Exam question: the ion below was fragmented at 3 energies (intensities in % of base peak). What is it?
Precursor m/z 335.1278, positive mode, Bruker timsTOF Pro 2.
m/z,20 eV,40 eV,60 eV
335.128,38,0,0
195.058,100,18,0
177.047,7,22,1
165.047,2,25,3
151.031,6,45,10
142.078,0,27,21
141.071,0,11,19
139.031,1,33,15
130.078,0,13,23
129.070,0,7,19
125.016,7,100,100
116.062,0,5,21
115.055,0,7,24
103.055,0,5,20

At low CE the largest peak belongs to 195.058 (C11H12ClO+); by high CE, 125.016 (C7H6Cl+) is largest.
{"adduct": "[M+H]+", "fragments": "195.058 C11H12ClO+; 177.047 C11H10Cl+; 165.047 C10H10Cl+; 151.031 C9H8Cl+; 142.078 C11H10+; 141.071 C11H9+; 139.031 C8H8Cl+; 130.078 C10H10+", "formula": "C16H19ClN4O2", "smiles": "CC(NC(=O)C1(c2ccccc2Cl)CCOCC1)c1nc[nH]n1"}
